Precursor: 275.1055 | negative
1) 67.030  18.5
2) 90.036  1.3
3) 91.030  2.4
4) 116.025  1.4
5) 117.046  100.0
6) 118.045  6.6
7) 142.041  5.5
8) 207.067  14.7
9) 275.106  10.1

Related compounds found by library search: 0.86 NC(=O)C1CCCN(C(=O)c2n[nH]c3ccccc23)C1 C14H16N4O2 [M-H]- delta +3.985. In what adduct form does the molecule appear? [M-H]-. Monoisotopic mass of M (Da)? 276.1123. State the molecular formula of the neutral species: C15H12N6. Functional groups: nitrile; pyridine; pyrazole. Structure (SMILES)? N#Cc1ccc(NCc2cccnc2-n2cccn2)nc1. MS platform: Bruker timsTOF Pro 2. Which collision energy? 20/40/60 eV combined.
